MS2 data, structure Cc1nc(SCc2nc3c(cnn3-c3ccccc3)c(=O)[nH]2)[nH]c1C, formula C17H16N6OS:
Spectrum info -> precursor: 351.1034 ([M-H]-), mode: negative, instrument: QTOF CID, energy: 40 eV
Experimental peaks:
Tall:
225.0784 [C12H9N4O-]
Medium:
141.0460; 224.0704 [C12H8N4O-]
Short:
126.0255 [C5H6N2S-]; 184.0516
Ion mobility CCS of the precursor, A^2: 186.7
